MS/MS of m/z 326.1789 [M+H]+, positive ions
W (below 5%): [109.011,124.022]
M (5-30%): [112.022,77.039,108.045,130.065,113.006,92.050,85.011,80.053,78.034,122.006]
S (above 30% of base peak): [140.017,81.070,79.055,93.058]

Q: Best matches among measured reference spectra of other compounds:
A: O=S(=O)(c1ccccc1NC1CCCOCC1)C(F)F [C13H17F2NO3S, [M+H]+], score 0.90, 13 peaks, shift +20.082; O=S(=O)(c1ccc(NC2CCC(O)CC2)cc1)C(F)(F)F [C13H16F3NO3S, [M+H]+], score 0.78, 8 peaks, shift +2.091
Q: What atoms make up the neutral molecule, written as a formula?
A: C17H27NO3S
Q: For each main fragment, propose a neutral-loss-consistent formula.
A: 140.017 C6H6NOS+, 112.022 C5H6NS+, 93.058 C6H7N+, 81.070 C6H9+, 79.055 C6H7+
Q: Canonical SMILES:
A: CCS(=O)(=O)c1ccccc1NC1CCC(OC(C)C)CC1
Q: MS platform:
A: Bruker timsTOF Pro 2
Q: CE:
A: 60 eV
Q: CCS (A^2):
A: 174.4
